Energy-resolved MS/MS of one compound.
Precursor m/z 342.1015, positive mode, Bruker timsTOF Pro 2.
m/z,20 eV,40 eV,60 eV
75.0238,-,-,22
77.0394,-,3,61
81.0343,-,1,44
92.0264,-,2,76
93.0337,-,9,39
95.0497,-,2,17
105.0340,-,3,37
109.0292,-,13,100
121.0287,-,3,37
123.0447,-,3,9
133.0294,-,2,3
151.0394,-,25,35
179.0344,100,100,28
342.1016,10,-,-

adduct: [M+H]+
fragments: 179.0344 C9H7O4+; 151.0394 C8H7O3+; 121.0287 C7H5O2+; 105.0340 C7H5O+; 95.0497 C6H7O+; 93.0337 C6H5O+; 92.0264 C6H4O+; 81.0343 C5H5O+
formula: C15H19NO6S
smiles: CC1CN(C(=O)c2cccc(OCC(=O)O)c2)CCS(=O)(=O)C1
